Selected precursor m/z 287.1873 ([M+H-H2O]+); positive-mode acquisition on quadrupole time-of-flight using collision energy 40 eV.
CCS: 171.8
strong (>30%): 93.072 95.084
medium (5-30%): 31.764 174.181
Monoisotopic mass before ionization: 304.1899. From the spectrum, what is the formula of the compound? C16H24N4O2. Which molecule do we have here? 2-cyclopentylidene-N-{[(1S,2S,4R)-2-hydroxy-4-(4H-1,2,4-triazol-3-yl)cyclopentyl]methyl}propanamide. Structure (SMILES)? CC(C(=O)NCC1CC(c2nnc[nH]2)CC1O)=C1CCCC1.
